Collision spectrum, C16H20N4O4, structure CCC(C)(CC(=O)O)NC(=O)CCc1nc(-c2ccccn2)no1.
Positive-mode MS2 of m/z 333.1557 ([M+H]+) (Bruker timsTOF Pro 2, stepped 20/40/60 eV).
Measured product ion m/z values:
73.065 0.04 (C4H9O+)
78.034 0.15 (C5H4N+)
120.057 0.59 (C6H6N3+)
174.067 0.09 (C9H8N3O+)
201.078 1.00 (C10H9N4O+)
202.077 0.16
219.088 0.10 (C10H11N4O2+)
333.156 0.13 (C16H21N4O4+)
CCS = 171.2
